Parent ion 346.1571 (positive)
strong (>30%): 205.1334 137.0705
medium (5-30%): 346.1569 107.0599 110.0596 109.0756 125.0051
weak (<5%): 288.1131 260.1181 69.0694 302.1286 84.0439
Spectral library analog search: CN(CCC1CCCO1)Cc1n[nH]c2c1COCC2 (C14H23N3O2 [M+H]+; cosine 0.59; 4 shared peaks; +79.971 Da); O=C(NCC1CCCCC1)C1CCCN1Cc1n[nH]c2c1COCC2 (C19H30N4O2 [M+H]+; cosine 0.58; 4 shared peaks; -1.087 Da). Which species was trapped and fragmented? [M+H]+. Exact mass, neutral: 345.1511. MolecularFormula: C18H23N3O2S. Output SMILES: C1(n2nc(CNC(=O)c3cc(C)cs3)c3c2CCOC3)CCCC1. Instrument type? Orbitrap ID-X. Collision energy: merged NCE 20/30/60.
